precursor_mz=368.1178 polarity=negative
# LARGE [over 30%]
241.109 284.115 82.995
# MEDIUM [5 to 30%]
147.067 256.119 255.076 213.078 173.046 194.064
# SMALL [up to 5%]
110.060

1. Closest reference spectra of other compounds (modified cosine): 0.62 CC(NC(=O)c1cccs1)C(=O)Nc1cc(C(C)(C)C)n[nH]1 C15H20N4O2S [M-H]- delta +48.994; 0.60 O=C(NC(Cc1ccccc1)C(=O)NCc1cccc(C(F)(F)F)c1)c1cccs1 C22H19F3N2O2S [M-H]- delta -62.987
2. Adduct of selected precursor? [M-H]-
3. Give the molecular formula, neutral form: C18H19N5O2S
4. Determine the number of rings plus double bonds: 12
5. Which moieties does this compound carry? amide; pyridine; piperidine; thiophene
6. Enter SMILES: Cc1nc2ccc(NC(=O)C3CCCCN3C(=O)c3cccs3)cn2n1
7. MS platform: Bruker timsTOF Pro 2
8. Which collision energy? 40 eV
9. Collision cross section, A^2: 192.7
